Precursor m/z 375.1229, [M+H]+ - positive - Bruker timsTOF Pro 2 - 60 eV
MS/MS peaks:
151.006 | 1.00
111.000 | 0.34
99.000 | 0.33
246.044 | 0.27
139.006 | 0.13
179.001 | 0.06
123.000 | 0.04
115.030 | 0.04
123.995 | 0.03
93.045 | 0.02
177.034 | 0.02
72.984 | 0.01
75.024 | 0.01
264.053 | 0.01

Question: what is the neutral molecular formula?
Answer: C18H19ClN4O3
Question: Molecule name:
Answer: 1-[1-(2-chlorophenyl)-5-cyclopropyl-1H-1,2,4-triazole-3-carbonyl]-3-methylpyrrolidine-3-carboxylic acid
Question: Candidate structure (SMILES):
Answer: CC1(C(=O)O)CCN(C(=O)c2nc(C3CC3)n(-c3ccccc3Cl)n2)C1
